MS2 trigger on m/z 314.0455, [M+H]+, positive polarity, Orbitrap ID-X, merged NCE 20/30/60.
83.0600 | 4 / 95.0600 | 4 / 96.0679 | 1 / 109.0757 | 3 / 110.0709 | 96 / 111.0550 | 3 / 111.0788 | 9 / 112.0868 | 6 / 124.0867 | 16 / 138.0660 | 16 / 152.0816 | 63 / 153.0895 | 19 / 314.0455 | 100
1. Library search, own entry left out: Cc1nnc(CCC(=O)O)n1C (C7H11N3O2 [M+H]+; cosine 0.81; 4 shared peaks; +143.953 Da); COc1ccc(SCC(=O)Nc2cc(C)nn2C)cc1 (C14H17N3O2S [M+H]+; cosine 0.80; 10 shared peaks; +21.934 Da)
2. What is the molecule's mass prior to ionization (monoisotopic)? 313.0385
3. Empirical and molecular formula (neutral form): C13H13Cl2N3O2
4. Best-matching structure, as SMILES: Cc1cc(NC(=O)COc2ccc(Cl)cc2Cl)n(C)n1
